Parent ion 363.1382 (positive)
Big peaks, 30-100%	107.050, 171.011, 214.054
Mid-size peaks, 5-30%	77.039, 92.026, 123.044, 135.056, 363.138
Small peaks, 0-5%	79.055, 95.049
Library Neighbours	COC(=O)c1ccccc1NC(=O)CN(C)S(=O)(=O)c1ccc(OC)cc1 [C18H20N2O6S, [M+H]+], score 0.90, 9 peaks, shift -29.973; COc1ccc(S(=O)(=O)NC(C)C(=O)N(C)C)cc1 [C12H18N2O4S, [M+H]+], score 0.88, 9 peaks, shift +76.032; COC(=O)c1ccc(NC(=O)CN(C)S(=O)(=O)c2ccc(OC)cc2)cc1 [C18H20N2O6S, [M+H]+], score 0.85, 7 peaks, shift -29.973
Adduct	[M+H]+
Candidate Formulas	C26H18O2 (+0.7 ppm), C18H22N2O4S (+2.5 ppm), C17H25Cl2FN2O (-5.2 ppm), C15H18N6O5 (-8.1 ppm), C15H23F5O2S (-8.2 ppm); 105 CHNOPSFCl formulas within 10 ppm
Formula	C18H22N2O4S
Smiles	COc1ccc(S(=O)(=O)N(C)CC(=O)Nc2c(C)cccc2C)cc1
Instrument	Bruker timsTOF Pro 2
Collision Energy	stepped 20/40/60 eV
Ccs	183.4
